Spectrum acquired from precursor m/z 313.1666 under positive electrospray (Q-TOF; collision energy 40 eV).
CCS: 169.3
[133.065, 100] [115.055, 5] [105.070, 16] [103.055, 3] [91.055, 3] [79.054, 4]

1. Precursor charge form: [M+H]+
2. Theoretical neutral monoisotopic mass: 312.1586
3. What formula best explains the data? C17H20N4O2
4. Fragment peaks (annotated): 133.065 C9H9O+, 115.055 C9H7+, 105.070 C8H9+, 91.055 C7H7+, 79.054 C6H7+
5. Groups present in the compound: amide, benzene ring, piperidine
6. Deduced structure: O=C(C1OCCc2ccccc21)N1CCCCC1c1nc[nH]n1
7. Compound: 1-(3,4-dihydro-1H-2-benzopyran-1-carbonyl)-2-(1H-1,2,4-triazol-3-yl)piperidine
